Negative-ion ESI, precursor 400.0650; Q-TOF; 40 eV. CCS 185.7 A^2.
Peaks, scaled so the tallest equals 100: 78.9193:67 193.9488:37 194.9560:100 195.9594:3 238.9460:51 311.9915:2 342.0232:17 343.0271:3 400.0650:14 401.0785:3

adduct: [M-H]-
formula: C19H20BrN3O2
smiles: CC(C)(O)CN(Cc1ccccc1)C(=O)c1cc(Br)cc2[nH]cnc12
